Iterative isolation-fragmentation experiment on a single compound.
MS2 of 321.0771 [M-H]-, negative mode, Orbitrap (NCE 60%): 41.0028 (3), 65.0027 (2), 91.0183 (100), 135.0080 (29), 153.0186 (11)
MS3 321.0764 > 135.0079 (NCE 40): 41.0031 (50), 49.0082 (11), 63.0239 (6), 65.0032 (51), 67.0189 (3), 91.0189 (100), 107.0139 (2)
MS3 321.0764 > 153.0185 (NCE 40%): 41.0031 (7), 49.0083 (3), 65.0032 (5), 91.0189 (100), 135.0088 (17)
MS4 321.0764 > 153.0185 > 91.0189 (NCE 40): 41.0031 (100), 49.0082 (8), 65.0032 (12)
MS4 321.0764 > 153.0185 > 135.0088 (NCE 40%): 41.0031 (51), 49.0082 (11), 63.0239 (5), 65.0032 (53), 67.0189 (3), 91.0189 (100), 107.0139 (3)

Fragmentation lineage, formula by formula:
C19H13O5- -(C12H10O2)-> C7H3O3-
C19H13O5- -(C12H8O)-> C7H5O4- -(CH2O3)-> C6H3O-
C19H13O5- -(C12H8O)-> C7H5O4- -(H2O)-> C7H3O3-
1. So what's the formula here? C19H14O5
2. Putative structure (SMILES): O=C(COC(=O)c1ccc(O)cc1O)c1ccc2ccccc2c1
